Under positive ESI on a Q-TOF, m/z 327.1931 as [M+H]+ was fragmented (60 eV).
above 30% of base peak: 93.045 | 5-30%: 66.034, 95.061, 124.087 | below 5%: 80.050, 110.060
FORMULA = C17H22N6O
SMILES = n1nc(C)ccc1N(C)C1CCN(C(=O)c2ccnc(C)n2)CC1
